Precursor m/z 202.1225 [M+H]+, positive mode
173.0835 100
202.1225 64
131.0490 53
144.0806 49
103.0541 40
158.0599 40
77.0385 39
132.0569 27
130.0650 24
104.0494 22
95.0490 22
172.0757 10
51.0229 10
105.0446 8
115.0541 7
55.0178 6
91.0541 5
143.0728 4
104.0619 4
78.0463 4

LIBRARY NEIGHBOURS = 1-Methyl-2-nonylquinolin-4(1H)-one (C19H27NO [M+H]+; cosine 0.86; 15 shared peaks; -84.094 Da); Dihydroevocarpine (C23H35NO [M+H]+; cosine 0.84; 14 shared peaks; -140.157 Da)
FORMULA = C13H15NO
CLASS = Organoheterocyclic compounds / Quinolines and derivatives
GROUPS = benzene ring, pyridine
SMILES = CCCc1cc(=O)c2ccccc2n1C
NAME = Leptomerine
REPORTED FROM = Haplophyllum griffithianum
INSTRUMENT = Orbitrap ID-X, MSn scans merged into one pseudo-MS2
COLLISION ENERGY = NCE 20/40/60 merged
